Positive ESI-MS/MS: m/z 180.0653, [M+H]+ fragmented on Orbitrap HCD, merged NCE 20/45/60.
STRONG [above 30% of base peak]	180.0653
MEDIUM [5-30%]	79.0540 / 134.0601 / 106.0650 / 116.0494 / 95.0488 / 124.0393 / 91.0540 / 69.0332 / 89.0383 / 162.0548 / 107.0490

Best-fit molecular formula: C9H9NO3
Top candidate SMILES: O=C(O)c1cc(C2CC2)[nH]c(=O)c1
